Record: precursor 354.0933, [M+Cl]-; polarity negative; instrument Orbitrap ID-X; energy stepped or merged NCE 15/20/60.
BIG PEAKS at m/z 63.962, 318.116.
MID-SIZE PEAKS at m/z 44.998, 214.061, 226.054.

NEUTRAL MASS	319.1242
CANDIDATE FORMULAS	C17H21NO3S (-1.0 ppm), C18H14FN5 (+1.8 ppm), C7H17ClF3N9 (-2.7 ppm), C10H21N7OS2 (-3.1 ppm), C14H22FNO4S (-4.6 ppm); 20 CHNOPSFCl formulas within 5 ppm
FORMULA	C17H21NO3S
FRAGMENTS	318.116 C17H20NO3S-, 226.054 C10H12NO3S-, 63.962 O2S-
SMILES	Cc1cccc(CS(=O)(=O)NCC(O)Cc2ccccc2)c1
